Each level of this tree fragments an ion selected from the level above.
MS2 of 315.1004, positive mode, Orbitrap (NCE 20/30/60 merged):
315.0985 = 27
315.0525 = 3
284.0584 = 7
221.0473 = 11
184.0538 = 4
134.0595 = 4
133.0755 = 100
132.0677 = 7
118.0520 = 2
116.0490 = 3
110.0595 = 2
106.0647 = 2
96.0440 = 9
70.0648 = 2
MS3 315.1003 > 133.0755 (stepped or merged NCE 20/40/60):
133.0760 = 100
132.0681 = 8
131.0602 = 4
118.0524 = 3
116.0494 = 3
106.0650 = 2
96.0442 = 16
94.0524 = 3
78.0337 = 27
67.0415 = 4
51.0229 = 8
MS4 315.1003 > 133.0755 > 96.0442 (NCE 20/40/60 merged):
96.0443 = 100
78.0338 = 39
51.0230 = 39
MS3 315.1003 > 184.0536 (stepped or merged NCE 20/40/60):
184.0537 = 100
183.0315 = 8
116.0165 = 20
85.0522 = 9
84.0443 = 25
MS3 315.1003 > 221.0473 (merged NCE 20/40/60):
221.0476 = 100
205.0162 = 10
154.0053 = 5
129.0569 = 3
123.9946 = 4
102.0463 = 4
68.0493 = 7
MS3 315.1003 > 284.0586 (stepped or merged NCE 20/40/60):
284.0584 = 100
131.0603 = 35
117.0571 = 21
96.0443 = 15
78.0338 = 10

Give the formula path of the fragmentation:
C13H19N2O5S+ -(CH5N)-> C12H14NO5S+
adduct	[M+H]+
formula	C13H18N2O5S
smiles	O=C(COc1c[nH]c(C)cc1=O)NCC1CCS(=O)(=O)C1
